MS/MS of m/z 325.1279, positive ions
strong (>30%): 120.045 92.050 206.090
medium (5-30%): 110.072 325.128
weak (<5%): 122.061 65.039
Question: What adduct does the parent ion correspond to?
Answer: [M+H]+
Question: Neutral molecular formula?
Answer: C15H15F3N4O
Question: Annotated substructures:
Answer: amide, pyridine, pyrazole, trifluoromethyl
Question: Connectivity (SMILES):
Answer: Cc1cc2n(n1)C(C(F)(F)F)CCN2C(=O)c1cccnc1C
Question: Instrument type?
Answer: Bruker timsTOF Pro 2
Question: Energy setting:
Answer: 40 eV
